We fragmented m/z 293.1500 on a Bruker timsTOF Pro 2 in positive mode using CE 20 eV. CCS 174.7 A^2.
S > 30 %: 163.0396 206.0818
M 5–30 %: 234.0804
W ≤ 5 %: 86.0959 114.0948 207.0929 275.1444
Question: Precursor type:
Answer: [M+H]+
Question: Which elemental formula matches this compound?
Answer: C15H20N2O4
Question: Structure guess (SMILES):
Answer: CCCNC(=O)C(C)NC(=O)c1ccc(C(=O)OC)cc1
